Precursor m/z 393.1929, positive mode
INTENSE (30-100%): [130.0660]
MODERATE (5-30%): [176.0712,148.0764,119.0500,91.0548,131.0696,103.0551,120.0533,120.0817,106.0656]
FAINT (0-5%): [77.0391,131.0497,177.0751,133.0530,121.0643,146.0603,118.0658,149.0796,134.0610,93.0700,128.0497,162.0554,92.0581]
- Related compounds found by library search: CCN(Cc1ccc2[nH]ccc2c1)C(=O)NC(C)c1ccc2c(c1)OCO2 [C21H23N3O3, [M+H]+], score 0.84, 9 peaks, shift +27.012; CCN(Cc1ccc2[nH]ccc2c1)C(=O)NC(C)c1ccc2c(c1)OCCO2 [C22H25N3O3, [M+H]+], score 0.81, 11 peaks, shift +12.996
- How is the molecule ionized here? [M+H]+
- What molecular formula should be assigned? C22H24N4O3
- Substructures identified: lactam, urea, benzene ring, indole
- Structure, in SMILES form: CCN(Cc1ccc2[nH]ccc2c1)C(=O)NC(C)c1ccc2c(c1)NC(=O)CO2
- Name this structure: 3-ethyl-3-[(1H-indol-5-yl)methyl]-1-[1-(3-oxo-3,4-dihydro-2H-1,4-benzoxazin-6-yl)ethyl]urea
- Instrument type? Bruker timsTOF Pro 2
- CE: 60 eV
- Collision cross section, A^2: 191.5
